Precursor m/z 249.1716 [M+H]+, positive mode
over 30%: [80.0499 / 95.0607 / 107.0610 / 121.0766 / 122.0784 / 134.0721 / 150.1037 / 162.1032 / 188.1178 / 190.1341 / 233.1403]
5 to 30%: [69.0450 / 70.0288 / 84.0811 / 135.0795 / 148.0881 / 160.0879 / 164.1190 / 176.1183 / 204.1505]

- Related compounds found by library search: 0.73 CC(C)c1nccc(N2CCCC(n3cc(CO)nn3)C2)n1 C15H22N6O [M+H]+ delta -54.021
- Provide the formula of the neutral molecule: C13H20N4O
- Annotate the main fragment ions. 233.1403 C12H17N4O+, 190.1341 C11H16N3+, 188.1178 C11H14N3+, 162.1032 C9H12N3+, 150.1037 C8H12N3+, 134.0721 C7H8N3+, 107.0610 C6H7N2+, 80.0499 C5H6N+
- Best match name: 1-[2-(propan-2-yl)pyrimidin-4-yl]piperidine-3-carboxamide
- Elucidated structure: CC(C)c1nccc(N2CCCC(C(N)=O)C2)n1
- Which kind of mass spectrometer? Bruker timsTOF Pro 2
- Which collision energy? 60 eV
- Collision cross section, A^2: 156.3
